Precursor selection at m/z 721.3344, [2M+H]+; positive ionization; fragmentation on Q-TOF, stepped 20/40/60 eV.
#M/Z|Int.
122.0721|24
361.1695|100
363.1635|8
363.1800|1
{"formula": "C18H24N4O2S", "smiles": "c1(C2CCCCC2)ccc(S(=O)(=O)NC2CCCn3ncnc32)cc1"}
